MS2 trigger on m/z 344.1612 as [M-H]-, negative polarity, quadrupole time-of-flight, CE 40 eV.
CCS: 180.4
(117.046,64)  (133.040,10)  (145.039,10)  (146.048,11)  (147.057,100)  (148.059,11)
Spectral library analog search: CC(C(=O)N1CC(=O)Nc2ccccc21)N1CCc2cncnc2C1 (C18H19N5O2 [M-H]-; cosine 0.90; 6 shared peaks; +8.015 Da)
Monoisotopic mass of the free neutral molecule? 345.1689
Candidate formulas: C18H23N3O4 (-1.1 ppm), C9H22F3N9S (+4.0 ppm), C14H19N9O2 (+6.7 ppm); 48 CHNOPSFCl formulas within 10 ppm
Elemental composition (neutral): C18H23N3O4
From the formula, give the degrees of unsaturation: 9
Output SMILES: COC(=O)CN(CC(=O)N1CC(=O)Nc2ccccc21)C1CCCC1
